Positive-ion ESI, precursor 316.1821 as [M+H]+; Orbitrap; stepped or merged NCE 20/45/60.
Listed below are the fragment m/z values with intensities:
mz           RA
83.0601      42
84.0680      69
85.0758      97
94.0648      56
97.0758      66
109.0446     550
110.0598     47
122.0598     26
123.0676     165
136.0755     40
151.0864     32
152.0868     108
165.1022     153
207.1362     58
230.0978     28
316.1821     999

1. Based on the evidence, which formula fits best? C18H22FN3O
2. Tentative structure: Cn1ccc(CN2CCN(Cc3cccc(F)c3)CC2)cc1=O
